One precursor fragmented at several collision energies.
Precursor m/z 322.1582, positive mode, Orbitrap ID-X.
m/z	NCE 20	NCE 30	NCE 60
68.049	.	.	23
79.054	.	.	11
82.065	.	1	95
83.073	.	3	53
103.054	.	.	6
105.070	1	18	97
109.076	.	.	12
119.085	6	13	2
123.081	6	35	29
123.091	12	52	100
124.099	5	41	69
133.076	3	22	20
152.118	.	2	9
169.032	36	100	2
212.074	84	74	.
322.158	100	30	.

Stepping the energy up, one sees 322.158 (C16H24N3O2S+) lose its lead to 123.091 (C7H11N2+).
adduct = [M+H]+
formula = C16H23N3O2S
smiles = Cc1ccc(C)c(S(=O)(=O)N(C)Cc2c(C)nn(C)c2C)c1
